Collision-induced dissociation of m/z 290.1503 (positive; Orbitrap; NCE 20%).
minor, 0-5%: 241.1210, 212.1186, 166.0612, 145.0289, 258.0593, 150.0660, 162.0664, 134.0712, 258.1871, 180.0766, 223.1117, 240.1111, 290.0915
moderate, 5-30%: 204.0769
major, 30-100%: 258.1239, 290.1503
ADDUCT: [M+H]+
FORMULA: C15H19N3O3
SMILES: COC1C2CC3CN(c4ncc(C)cc4[N+](=O)[O-])C1C3C2
